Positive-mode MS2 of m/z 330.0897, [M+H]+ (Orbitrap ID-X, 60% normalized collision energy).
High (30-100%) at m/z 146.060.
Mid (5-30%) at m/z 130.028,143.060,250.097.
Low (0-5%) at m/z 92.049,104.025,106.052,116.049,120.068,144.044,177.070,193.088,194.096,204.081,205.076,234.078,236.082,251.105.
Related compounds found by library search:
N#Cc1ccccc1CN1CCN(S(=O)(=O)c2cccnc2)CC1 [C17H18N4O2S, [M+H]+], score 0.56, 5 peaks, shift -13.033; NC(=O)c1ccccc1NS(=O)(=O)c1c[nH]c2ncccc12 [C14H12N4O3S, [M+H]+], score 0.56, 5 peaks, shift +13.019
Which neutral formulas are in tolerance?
C16H15N3O3S (-3.0 ppm), C16H12FN3O4 (+3.8 ppm), C13H17Cl2N5O (+4.3 ppm); 36 CHNOPSFCl formulas within 5 ppm
What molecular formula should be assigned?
C16H15N3O3S
Double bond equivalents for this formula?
11
Please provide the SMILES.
Cc1nn(-c2ccc(NS(C)(=O)=O)cc2)c(=O)c2ccccc12
Q: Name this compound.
N-[4-(4-methyl-1-oxophthalazin-2(1H)-yl)phenyl]methanesulfonamide
